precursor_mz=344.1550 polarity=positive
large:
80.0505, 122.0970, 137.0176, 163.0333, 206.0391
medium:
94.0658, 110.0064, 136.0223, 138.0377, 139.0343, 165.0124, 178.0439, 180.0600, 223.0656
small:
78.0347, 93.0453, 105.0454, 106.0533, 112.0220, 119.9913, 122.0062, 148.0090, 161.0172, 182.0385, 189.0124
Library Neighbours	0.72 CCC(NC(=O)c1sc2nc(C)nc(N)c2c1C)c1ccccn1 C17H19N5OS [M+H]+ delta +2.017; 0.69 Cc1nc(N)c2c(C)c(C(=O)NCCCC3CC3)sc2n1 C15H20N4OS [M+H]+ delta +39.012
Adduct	[M+H]+
Formula	C17H21N5OS
Groups	amide; thiophene; pyrimidine
Smiles	CCCn1ccc(CNC(=O)c2sc3nc(C)nc(N)c3c2C)c1
Instrument	Bruker timsTOF Pro 2
Collision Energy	60 eV
Ccs	194.2
